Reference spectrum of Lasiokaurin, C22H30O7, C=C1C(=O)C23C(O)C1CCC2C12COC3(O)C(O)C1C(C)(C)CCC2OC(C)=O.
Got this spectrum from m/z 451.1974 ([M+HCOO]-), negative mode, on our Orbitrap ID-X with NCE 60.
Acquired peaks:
44.998 / 267 "CHO2-"; 59.013 / 999 "C2H3O2-"; 111.044 / 36 "C6H7O2-"; 137.096 / 54 "C9H13O-"; 163.076 / 33 "C10H11O2-"; 179.107 / 45 "C11H15O2-"; 227.143 / 59; 243.138 / 128 "C16H19O2-"; 253.122 / 38 "C17H17O2-"; 253.159 / 70; 265.159 / 46; 267.138 / 61 "C18H19O2-"; 269.154 / 35 "C18H21O2-"; 271.133 / 264 "C17H19O3-"; 281.154 / 113 "C19H21O2-"; 283.170 / 74 "C19H23O2-"; 297.149 / 106 "C19H21O3-"; 299.164 / 63 "C19H23O3-"; 309.149 / 185 "C20H21O3-"; 327.159 / 134 "C20H23O4-".
